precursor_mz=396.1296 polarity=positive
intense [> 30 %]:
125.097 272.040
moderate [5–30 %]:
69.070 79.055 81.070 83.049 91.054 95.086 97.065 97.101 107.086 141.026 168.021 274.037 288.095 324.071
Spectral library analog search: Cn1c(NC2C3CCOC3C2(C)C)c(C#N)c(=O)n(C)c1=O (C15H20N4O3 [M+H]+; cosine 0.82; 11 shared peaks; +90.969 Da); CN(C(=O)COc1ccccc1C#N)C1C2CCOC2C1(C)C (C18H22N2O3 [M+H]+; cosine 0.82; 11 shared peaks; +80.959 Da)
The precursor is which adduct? [M+H]+
Monoisotopic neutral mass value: 395.1212
From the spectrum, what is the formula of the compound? C19H20ClF2N3O2
Which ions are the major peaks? 272.040 C11H9ClF2N3O+; 125.097 C8H13O+; 107.086 C8H11+; 97.065 C6H9O+; 95.086 C7H11+
List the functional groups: benzene ring, aryl fluoride, aryl chloride
Identify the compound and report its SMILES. CN(c1cnn(-c2ccc(F)cc2F)c(=O)c1Cl)C1C2CCOC2C1(C)C
Instrument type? Bruker timsTOF Pro 2
Collision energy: 40 eV
CCS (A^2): 187.9
